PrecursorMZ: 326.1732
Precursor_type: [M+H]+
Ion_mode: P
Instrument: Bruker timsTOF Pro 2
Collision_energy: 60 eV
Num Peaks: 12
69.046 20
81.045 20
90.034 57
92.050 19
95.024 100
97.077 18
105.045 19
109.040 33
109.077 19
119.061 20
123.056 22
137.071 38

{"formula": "C16H19N7O", "smiles": "CCn1cc(C(=O)Nc2cccc(-n3cnnn3)c2)c(C(C)C)n1", "name": "1-ethyl-3-(propan-2-yl)-N-[3-(1H-1,2,3,4-tetrazol-1-yl)phenyl]-1H-pyrazole-4-carboxamide"}
